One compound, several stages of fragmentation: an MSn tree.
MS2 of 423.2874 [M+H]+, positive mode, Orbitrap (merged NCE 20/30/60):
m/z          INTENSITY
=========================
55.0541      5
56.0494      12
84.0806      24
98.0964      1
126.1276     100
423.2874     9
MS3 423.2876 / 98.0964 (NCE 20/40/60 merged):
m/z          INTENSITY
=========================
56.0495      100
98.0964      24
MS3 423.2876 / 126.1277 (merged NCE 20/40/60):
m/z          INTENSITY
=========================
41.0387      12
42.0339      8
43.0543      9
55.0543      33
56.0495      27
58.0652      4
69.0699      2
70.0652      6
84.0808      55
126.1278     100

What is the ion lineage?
C24H35N6O+, minus C18H23N5O gives C6H12N+
C24H35N6O+, minus C16H19N5O gives C8H16N+
Anyone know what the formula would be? C24H34N6O
Structure, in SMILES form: N(C(=O)c1cccc(N2CCCN(C3CCN(C(C)C)CC3)CC2)n1)c1ccncc1
